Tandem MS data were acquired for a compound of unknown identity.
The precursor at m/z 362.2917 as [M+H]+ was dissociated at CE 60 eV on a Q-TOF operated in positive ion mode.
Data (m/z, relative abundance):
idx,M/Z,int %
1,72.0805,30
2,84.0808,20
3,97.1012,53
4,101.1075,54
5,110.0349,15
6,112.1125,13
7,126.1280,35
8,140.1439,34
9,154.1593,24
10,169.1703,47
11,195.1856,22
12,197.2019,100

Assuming [M+H]+, subtracting the adduct gives 362.2917 - 1.0073 = 361.2844 Da for the neutral.
The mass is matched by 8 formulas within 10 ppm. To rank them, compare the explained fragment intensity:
C20H35N5O +0.7 ppm, 100%
C17H36FN5O2 -2.4 ppm, 97%
C18H40N3O2P -3.8 ppm, 97%
Of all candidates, C20H35N5O explains the product ions best (+0.7 ppm, RDBE 6).
Working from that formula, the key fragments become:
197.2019 C12H25N2+, loss of C8H11N3O
195.1856 C12H23N2+, loss of C8H13N3O
169.1703 C10H21N2+, loss of C10H15N3O
154.1593 C10H20N+, loss of C10H16N4O
140.1439 C9H18N+, loss of C11H18N4O
126.1280 C8H16N+, loss of C12H20N4O
101.1075 C5H13N2+, loss of C15H23N3O
97.1012 C7H13+, loss of C13H23N5O
72.0805 C4H10N+, loss of C16H26N4O
Output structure CC(C)Cn1cc(NC(=O)N2CCCN(CC3CCCCC3)CC2)cn1, formula C20H35N5O.
